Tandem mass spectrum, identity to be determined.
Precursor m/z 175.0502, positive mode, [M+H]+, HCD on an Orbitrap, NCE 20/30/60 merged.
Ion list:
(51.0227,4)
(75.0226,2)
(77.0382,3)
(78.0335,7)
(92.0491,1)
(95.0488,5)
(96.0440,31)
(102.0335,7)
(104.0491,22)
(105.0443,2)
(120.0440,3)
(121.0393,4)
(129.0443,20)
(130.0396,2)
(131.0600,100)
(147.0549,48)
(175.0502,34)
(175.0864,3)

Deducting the [M+H]+ adduct from the precursor gives 175.0502 - 1.0073 = 174.0429 Da.
How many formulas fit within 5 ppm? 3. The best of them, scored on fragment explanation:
C9H6N2O2 0.0 ppm, 99%
C6H10ClF3 +3.5 ppm, 0%
C4H7ClN6 +4.9 ppm, 1%
Unlike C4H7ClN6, C9H6N2O2 can explain m/z 131.0600, namely as C8H7N2+.
Most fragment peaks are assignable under C9H6N2O2, so it is kept (0.0 ppm, RDBE 8).
Fragment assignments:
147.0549 C8H7N2O+, loss of carbon monoxide (CO)
131.0600 C8H7N2+, loss of carbon dioxide (CO2)
129.0443 C8H5N2+, loss of formic acid (or H2O + CO) (CH2O2)
Which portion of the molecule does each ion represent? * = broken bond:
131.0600 *c1ccc2cnccc2n1
129.0443 *c1ccc2cnccc2n1
Identified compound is 1,6-Naphthyridine-2-carboxylic acid; C9H6N2O2; O=C(O)c1ccc2cnccc2n1
